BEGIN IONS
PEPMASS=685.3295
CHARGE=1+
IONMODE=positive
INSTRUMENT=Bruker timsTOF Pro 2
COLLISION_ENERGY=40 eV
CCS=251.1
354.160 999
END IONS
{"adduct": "[2M+Na]+", "formula": "C18H22FN3O2"}
